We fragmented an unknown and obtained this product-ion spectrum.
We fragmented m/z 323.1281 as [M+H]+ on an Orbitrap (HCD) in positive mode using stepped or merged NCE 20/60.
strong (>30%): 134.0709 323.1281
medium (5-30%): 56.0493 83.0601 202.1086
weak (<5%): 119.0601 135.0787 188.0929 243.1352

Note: [M+H]+ assumed; M = 323.1281 - 1.0073 = 322.1208 Da.
Mass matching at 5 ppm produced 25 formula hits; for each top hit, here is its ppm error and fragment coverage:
C13H18N6O2S -1.2 ppm, 100%
C11H12F2N10 -1.9 ppm, 96%
C13H15F5N4 -2.7 ppm, 96%
In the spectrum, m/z 243.1352 is attributed to C12H15N6+ from C13H18N6O2S, which C11H12F2N10 cannot reproduce.
Since C13H18N6O2S explains more fragment intensity than any rival, it was chosen (-1.2 ppm, RDBE 8).
Assign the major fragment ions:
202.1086 C10H12N5+, loss of C3H7NO2S
188.0929 C9H10N5+, loss of C4H9NO2S
134.0709 C7H8N3+, loss of C6H11N3O2S
83.0601 C4H7N2+, loss of C9H12N4O2S
56.0493 C3H6N+, loss of C10H13N5O2S
Matched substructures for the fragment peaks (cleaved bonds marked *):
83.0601 *n1ccnc1C
Best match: Cc1nccn1-c1ccc(N2CCN(S(C)(=O)=O)CC2)nn1 [C13H18N6O2S]
